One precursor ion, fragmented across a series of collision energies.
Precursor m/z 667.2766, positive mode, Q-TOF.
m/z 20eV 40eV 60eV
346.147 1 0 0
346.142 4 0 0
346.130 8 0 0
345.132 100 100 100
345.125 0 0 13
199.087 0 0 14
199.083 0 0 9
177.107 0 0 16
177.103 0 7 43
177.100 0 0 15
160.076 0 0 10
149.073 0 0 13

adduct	[2M+Na]+
fragments	345.132 C18H18N4NaO2+; 199.087 C12H11N2O+; 177.103 C10H13N2O+
formula	C18H18N4O2
smiles	c1(C2CN(Cc3ccccn3)CCO2)noc(-c2ccccc2)n1
